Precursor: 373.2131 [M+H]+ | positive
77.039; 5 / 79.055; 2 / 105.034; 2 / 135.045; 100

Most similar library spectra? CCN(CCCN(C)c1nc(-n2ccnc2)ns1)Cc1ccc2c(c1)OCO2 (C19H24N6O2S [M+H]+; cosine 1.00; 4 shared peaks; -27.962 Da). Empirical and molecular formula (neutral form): C21H28N2O4. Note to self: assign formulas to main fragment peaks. 135.045 C8H7O2+; 77.039 C6H5+. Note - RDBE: 9. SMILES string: C1CCCCC1N(Cc1ccc2c(c1)OCO2)C(=O)C1CCN(C)C(=O)C1. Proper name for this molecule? N-[(1,3-dioxaindan-5-yl)methyl]-N-cyclohexyl-1-methyl-2-oxopiperidine-4-carboxamide. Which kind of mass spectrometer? Bruker timsTOF Pro 2. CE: 20/40/60 eV combined. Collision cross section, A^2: 195.4.
